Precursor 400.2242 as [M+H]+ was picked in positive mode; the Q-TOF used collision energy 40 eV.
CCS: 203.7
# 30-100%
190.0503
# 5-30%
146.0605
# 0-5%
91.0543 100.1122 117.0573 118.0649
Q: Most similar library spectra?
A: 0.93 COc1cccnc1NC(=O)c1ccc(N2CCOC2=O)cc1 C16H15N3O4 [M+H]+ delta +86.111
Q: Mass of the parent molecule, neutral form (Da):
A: 399.2158
Q: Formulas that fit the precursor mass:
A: C22H29N3O4 (+2.8 ppm), C17H35F2N3OS2 (-5.1 ppm), C17H29F4N3O3 (+6.1 ppm), C19H31ClFN5O (-8.0 ppm); 64 CHNOPSFCl formulas within 10 ppm
Q: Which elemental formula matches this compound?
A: C22H29N3O4
Q: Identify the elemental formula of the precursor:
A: C22H30N3O4+
Q: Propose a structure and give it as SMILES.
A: O=C(c1ccc(N2CCOC2=O)cc1)N1CCC(C(=O)N2CCCCCC2)CC1
